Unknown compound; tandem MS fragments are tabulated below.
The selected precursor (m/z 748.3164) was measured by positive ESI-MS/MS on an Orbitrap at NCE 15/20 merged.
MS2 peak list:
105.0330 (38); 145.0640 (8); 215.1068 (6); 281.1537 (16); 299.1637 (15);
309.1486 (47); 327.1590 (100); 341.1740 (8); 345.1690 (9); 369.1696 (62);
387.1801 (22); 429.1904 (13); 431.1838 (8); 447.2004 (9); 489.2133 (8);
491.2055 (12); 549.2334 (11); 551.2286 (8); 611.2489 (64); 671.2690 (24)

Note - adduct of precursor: [M+NH4]+. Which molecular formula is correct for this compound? C37H46O15. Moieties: ester; ketone; alcohol; benzene ring. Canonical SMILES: C=C1C(OC(C)=O)C(OC(=O)c2ccccc2)C(OC(C)=O)C(C)(C)C2OC(O)(C(C)C2=O)C2(OC(C)=O)CC(C)C(OC(C)=O)C2C1OC(C)=O. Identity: Kansuinin A.
